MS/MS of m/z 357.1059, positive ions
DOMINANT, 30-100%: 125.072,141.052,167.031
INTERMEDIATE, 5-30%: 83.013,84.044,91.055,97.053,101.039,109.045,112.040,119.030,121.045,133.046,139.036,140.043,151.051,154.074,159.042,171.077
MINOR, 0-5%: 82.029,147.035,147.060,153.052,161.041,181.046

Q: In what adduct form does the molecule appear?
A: [M+H]+
Q: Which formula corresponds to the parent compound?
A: C16H15F3N2O4
Q: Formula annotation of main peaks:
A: 171.077 C7H11N2O3+, 167.031 C9H5F2O+, 159.042 C8H6F3+, 154.074 C7H10N2O2+, 151.051 C7H7N2O2+, 141.052 C8H7F2+, 140.043 C8H6F2+, 101.039 C8H5+
Q: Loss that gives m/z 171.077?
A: C9H5F3O
Q: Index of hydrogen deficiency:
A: 9
Q: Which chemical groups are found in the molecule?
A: ester; benzene ring; pyrimidine; trifluoromethyl
Q: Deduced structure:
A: Cn1c(COC(=O)Cc2cccc(C(F)(F)F)c2)cc(=O)n(C)c1=O
Q: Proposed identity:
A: (1,3-dimethyl-2,6-dioxo-1,2,3,6-tetrahydropyrimidin-4-yl)methyl 2-[3-(trifluoromethyl)phenyl]acetate
Q: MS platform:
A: Bruker timsTOF Pro 2
Q: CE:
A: 60 eV
Q: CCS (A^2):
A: 170.0
